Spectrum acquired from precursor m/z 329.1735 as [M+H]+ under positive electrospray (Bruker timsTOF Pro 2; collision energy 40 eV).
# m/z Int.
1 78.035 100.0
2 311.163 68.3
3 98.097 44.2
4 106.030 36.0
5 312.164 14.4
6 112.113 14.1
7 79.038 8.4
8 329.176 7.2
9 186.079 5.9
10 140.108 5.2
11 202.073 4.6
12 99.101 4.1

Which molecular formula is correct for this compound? C16H20N6O2
What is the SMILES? O=C(Nc1ncn(CC(=O)N2CCCCCC2)n1)c1ccccn1
